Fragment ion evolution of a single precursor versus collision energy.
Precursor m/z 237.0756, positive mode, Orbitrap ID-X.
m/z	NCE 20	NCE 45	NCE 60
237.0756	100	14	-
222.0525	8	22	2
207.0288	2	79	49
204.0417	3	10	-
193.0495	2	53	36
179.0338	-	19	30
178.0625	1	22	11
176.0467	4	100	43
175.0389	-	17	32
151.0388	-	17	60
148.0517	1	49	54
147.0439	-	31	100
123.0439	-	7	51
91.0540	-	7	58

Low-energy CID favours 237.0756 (C12H13O5+), whereas high-energy CID favours 147.0439 (C9H7O2+).
Question: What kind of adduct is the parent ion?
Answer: [M+H]+
Question: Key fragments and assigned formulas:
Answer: 222.0525 C11H10O5+, 207.0288 C10H7O5+, 193.0495 C10H9O4+, 179.0338 C9H7O4+, 178.0625 C10H10O3+, 176.0467 C10H8O3+, 175.0389 C10H7O3+, 148.0517 C9H8O2+
Question: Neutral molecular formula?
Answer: C12H12O5
Question: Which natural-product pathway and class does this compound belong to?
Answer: Shikimates and Phenylpropanoids > Coumarins
Question: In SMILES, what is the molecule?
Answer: COc1cc2ccc(=O)oc2c(OC)c1OC
Question: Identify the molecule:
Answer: Dimethylfraxetin
Question: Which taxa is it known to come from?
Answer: Zanthoxylum ailanthoides, Zanthoxylum nitidum, Zanthoxylum integrifoliolum, among others
